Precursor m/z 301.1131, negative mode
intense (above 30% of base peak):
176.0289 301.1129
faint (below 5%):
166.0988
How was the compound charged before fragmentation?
[M-H]-
Molecular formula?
C15H18N4OS
Candidate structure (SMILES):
C1CCCCC1NC(=O)Nc1nc(-c2ccccc2)ns1
Exam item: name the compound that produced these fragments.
1-cyclohexyl-3-(3-phenyl-1,2,4-thiadiazol-5-yl)urea
Instrument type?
Bruker timsTOF Pro 2
Which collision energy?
20 eV
Collision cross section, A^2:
179.8
